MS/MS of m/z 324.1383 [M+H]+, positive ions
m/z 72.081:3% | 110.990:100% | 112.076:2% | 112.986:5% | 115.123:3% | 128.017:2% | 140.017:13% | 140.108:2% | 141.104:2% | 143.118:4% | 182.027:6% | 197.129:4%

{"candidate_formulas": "C15H21N3O3S (+2.0 ppm), C14H24Cl2FN3 (-6.5 ppm), C8H21F3N5O3P (-7.4 ppm), C9H21ClF3N5O2 (-7.9 ppm), C13H20F3N3OS (+9.6 ppm); 42 CHNOPSFCl formulas within 10 ppm", "formula": "C15H21N3O3S", "groups": "amide; lactam; thiophene", "smiles": "CCN1CCCN(C(=O)CCNC(=O)c2cccs2)CC1=O", "instrument": "Bruker timsTOF Pro 2", "collision_energy": "40 eV", "ccs": "175.3"}
